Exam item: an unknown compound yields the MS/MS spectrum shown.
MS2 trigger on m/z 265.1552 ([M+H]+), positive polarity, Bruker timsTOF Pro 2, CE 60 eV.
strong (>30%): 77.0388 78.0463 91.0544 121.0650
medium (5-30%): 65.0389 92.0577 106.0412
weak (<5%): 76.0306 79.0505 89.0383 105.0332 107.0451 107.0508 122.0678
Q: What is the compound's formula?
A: C14H20N2O3
Q: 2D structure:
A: COc1cccc(CN2CC(C)OC(C(N)=O)C2)c1
